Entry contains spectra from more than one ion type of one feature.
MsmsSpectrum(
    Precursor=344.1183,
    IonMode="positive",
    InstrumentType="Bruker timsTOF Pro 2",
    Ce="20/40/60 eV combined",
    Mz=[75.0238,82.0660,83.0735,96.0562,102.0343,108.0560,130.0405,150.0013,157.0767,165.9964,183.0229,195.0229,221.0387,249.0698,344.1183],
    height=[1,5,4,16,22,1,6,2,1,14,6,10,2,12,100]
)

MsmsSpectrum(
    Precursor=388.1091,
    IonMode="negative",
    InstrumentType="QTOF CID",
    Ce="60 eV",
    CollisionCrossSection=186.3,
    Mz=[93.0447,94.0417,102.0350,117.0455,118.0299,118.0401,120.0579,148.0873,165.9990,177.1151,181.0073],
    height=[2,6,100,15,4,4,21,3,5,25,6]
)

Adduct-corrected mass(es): 343.1110 from 344.1183 as [M+H]+; 343.1109 from 388.1091 as [M+HCOO]-.
Candidate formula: C16H17N5O2S. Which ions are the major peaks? from the [M+HCOO]- precursor, 181.0073 C7H5N2O2S-, 177.1151 C9H13N4-, 120.0579 C6H6N3-, 117.0455 C7H5N2-, 102.0350 C7H4N-. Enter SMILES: N#Cc1ccccc1S(=O)(=O)N1CCC(Nc2cccnn2)CC1.
